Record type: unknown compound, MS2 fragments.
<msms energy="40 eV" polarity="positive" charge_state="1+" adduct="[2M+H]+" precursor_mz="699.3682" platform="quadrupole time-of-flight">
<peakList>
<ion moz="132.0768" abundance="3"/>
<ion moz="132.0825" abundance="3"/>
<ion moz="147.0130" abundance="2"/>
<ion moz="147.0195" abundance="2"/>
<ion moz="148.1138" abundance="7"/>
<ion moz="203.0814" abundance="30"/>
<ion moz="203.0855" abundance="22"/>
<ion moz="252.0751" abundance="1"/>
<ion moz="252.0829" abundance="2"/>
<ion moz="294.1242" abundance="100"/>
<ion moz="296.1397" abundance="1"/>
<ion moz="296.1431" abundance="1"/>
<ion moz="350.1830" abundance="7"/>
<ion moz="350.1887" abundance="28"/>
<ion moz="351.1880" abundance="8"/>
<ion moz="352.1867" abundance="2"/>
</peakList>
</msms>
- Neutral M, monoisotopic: 349.1790
- Give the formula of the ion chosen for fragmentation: C42H47N6O4+
- Fragmentation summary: 294.1242 C17H16N3O2+, 203.0814 C11H11N2O2+, 148.1138 C10H14N+
- Propose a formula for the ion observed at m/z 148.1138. C10H14N+
- Based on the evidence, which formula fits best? C21H23N3O2
- RDBE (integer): 12
- Identify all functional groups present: amide, benzene ring, pyridine
- Annotated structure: CC1CC1N(C(=O)c1cnc2onc(C(C)(C)C)c2c1)c1ccccc1
- Identify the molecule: 3-tert-butyl-N-(2-methylcyclopropyl)-N-phenyl-[1,2]oxazolo[5,4-b]pyridine-5-carboxamide
